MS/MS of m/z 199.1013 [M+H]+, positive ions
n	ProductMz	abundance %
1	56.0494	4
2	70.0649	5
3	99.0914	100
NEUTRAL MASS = 198.0939
FORMULA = C8H14N4S
PRECURSOR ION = C8H15N4S+
FRAGMENTS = 99.0914 C5H11N2+; 70.0649 C4H8N+; 56.0494 C3H6N+
GROUPS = secondary amine, tertiary amine, piperazine
NAME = 1-[(5-METHYL-1,3,4-THIADIAZOL-2-YL)METHYL]PIPERAZINE
SMILES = Cc1nnc(CN2CCNCC2)s1
INSTRUMENT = Orbitrap ID-X
COLLISION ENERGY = NCE 30
